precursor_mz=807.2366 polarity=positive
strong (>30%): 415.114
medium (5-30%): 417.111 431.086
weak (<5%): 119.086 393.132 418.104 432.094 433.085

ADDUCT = [2M+Na]+
FORMULA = C19H24N2O3S2
SMILES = Cc1ccc(S(=O)(=O)N2CCCCC2)cc1NC(=O)CCc1ccsc1
NAME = N-[2-methyl-5-(piperidine-1-sulfonyl)phenyl]-3-(thiophen-3-yl)propanamide
INSTRUMENT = Bruker timsTOF Pro 2
COLLISION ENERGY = 40 eV
CCS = 273.9
